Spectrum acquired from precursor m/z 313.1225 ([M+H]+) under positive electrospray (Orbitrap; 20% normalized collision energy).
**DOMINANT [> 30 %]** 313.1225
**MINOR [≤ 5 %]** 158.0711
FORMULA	C15H16N6S
GROUPS	pyridine, imidazole
SMILES	Cc1nc2ccccn2c1-c1nnc2sc(C(C)(C)C)nn12
